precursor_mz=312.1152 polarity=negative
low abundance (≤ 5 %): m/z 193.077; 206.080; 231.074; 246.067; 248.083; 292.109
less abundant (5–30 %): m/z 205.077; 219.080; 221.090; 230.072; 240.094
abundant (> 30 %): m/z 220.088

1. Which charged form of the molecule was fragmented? [M-H]-
2. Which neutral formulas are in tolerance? C17H16FN3O2 (-0.6 ppm), C11H22Cl2FN5 (-3.7 ppm), C12H19N5O3S (+5.2 ppm), C11H23NO7S (+9.4 ppm); 35 CHNOPSFCl formulas within 10 ppm
3. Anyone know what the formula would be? C17H16FN3O2
4. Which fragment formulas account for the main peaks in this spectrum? 248.083 C15H10N3O-, 240.094 C14H11FN3-, 230.072 C15H8N3-, 220.088 C14H10N3-, 205.077 C14H9N2-
5. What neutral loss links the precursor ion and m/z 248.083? C2H5FO
6. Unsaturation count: 11
7. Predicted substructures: amide, alcohol, benzene ring, imidazole, aryl fluoride
8. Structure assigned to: N-{2-[(2-fluorophenyl)methyl]-1H-1,3-benzodiazol-5-yl}-2-hydroxypropanamide
9. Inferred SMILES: CC(O)C(=O)Nc1ccc2[nH]c(Cc3ccccc3F)nc2c1
10. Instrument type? Bruker timsTOF Pro 2
11. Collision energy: 40 eV
12. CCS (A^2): 177.0
